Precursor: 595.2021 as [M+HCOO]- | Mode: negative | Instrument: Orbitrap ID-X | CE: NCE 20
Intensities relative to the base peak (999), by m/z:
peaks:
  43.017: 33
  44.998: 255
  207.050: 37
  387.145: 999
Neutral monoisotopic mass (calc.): 550.2050. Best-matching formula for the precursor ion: C28H35O14-. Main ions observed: 387.145 C21H23O7-; 44.998 CHO2-. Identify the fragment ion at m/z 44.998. CHO2-. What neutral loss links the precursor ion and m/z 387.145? C7H12O7. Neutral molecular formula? C27H34O12. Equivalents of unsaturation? 11. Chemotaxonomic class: Lignans, neolignans and related compounds / Lignan glycosides. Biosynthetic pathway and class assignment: Shikimates and Phenylpropanoids; Lignans. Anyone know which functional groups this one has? lactone; alcohol; methoxy; glycoside; benzene ring. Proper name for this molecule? Tracheloside. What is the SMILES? O1C(CO)C(O)C(O)C(O)C1Oc1ccc(CC2(O)C(=O)OCC2Cc2ccc(OC)c(OC)c2)cc1OC. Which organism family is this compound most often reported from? Asteraceae.
